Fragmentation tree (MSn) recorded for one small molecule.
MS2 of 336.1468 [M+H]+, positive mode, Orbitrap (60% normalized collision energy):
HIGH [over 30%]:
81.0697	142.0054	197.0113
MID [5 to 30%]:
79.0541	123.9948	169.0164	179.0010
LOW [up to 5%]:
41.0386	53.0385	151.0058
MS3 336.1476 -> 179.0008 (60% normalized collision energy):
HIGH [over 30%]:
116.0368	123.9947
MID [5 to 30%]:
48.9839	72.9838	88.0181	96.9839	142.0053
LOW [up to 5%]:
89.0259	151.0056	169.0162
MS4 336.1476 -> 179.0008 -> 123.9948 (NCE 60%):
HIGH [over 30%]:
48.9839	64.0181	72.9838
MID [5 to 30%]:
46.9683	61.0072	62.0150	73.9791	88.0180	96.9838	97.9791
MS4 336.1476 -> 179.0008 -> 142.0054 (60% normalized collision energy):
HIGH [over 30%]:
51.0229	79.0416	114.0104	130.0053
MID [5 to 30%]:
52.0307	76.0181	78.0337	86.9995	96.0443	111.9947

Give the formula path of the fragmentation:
C17H23ClN3O2+ -(C9H19NO)-> C8H4ClN2O+ -(C2HNO)-> C6H3ClN+
formula	C17H22ClN3O2
name	7-chloro-N-[4-(propan-2-yloxy)cyclohexyl]imidazo[1,5-a]pyridine-3-carboxamide
smiles	CC(C)OC1CCC(NC(=O)c2ncc3cc(Cl)ccn23)CC1
